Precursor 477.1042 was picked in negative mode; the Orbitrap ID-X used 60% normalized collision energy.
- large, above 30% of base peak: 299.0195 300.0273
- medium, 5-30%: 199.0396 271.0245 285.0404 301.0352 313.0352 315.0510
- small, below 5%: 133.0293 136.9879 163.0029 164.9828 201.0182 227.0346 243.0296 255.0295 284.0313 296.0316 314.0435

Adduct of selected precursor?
[M-H]-
Neutral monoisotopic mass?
478.1111
Chemical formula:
C22H22O12
Best-matching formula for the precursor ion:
C22H21O12-
Determine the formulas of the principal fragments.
313.0352 C16H9O7-, 301.0352 C15H9O7-, 300.0273 C15H8O7-, 299.0195 C15H7O7-, 271.0245 C14H7O6-
Determine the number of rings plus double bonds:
12
Exam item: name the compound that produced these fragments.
Nepitrin
Top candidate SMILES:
COc1c(OC2OC(CO)C(O)C(O)C2O)cc2oc(-c3ccc(O)c(O)c3)cc(=O)c2c1O
